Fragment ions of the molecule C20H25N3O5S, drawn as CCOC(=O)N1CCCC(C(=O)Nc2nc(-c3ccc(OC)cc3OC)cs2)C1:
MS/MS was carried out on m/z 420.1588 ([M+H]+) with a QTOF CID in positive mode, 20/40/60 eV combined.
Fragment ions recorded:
+++ (over 30%): 420.160 [C20H26N3O5S+], 263.049, 237.070
++ (5 to 30%): 374.117 [C18H20N3O4S+], 248.025, 249.070, 222.046, 84.081 [C5H10N+], 128.071 [C6H10NO2+], 180.024, 195.047, 156.103 [C8H14NO2+]
